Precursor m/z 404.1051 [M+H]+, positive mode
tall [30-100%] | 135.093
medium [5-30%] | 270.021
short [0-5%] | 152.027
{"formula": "C19H19Cl2N5O", "smiles": "Cc1ccc(-n2ncc(NC3CCCc4c3cnn4C)c(Cl)c2=O)cc1Cl", "instrument": "Bruker timsTOF Pro 2", "collision_energy": "40 eV", "ccs": "201.1"}
